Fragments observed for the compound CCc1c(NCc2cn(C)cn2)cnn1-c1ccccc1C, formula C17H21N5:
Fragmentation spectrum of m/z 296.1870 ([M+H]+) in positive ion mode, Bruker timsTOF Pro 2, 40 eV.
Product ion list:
- 68.050  4
- 83.061  5
- 91.054  6
- 95.061  100
- 118.066  5
- 121.076  2
- 145.075  2
- 146.097  10
- 214.134  3
CCS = 172.7
